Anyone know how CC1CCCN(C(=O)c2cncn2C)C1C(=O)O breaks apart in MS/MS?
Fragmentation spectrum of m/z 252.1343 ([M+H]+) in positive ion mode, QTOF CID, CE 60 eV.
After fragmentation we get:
       mz Intensity
   70.066     0.172
   79.055     0.091
   81.046     0.582
   82.054     0.425
   82.066     0.167
   83.061     0.687
   83.074     0.128
   95.061     0.093
   96.081     0.101
   98.097     1.000
  109.041     0.369
  127.052     0.218
